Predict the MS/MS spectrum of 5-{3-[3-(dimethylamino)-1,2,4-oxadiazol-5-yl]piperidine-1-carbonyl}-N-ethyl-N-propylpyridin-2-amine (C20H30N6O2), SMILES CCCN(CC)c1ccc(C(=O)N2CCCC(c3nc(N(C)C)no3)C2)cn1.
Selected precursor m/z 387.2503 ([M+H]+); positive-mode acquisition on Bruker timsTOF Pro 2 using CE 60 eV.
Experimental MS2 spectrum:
Tall:
149.0715 [C8H9N2O+], 191.1186 [C11H15N2O+]
Medium:
86.0973 [C5H12N+], 93.0453 [C5H5N2+], 94.0656 [C6H8N+], 121.0404 [C6H5N2O+], 134.0844 [C8H10N2+], 163.0871 [C9H11N2O+]
CCS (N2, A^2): 194.0
